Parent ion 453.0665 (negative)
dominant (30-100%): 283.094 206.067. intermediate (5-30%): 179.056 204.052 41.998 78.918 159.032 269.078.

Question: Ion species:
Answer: [M-H]-
Question: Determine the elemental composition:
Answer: C20H19BrN6O2
Question: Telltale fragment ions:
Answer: 78.918 = bromide; 41.998 = cyanate
Question: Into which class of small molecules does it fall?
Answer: Purines and purine derivatives
Question: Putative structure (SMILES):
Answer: Cn1c(=O)c2c(nc(NCc3cccnc3)n2Cc2cccc(Br)c2)n(C)c1=O
Question: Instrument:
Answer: Orbitrap ID-X
Question: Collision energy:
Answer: 60% (normalized)
